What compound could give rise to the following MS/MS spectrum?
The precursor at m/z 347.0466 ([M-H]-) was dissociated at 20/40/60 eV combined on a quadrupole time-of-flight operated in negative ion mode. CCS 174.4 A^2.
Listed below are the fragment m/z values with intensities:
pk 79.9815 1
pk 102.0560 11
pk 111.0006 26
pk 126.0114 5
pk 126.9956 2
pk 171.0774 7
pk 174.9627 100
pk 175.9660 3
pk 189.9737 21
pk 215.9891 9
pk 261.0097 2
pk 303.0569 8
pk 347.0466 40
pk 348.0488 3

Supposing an [M-H]- ion, M works out to 347.0466 + 1.0073 = 348.0539 Da.
Formula: C13H17ClN2O5S, -2.3 ppm, RDBE 6 (one of 130 candidates at 10 ppm).
Consistent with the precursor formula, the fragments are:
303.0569 C12H16ClN2O3S-, loss of carbon dioxide (CO2)
215.9891 C8H7ClNO2S-, loss of C5H9NO3
189.9737 C6H5ClNO2S-, loss of C7H11NO3
174.9627 C6H4ClO2S-, loss of C7H12N2O3
171.0774 C7H11N2O3-, loss of C6H5ClO2S
111.0006 C6H4Cl-, loss of C7H12N2O5S
102.0560 C4H8NO2-, loss of C9H8ClNO3S
Matched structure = 2-[2-(4-chlorobenzenesulfonamido)propanamido]butanoic acid, C13H17ClN2O5S, N(C(C)C(=O)NC(CC)C(=O)O)S(=O)(=O)c1ccc(Cl)cc1
